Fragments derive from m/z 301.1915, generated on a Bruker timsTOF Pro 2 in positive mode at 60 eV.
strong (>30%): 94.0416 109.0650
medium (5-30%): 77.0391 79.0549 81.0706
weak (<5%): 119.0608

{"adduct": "[M+H]+", "formula": "C18H24N2O2", "smiles": "c1cccc(N2CCC(O)CC2)c1NCc1ccc(CC)o1"}
